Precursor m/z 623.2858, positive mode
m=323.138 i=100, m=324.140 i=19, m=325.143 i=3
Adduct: [2M+Na]+
Formula: C17H20N2O3
Precursor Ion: C34H40N4NaO6+
Fragments: 323.138 C17H20N2NaO3+
Instrument: Bruker timsTOF Pro 2
Collision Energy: 20 eV
Ccs: 251.0
